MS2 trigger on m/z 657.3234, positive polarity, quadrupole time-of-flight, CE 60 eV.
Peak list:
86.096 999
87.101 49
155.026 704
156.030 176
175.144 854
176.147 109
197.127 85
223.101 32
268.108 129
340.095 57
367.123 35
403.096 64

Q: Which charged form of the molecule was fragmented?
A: [2M+H]+
Q: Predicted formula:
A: C14H24N4O3S
Q: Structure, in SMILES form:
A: Cc1nc(NC(=O)NC(CC(C)C)C(=O)NCCO)sc1C
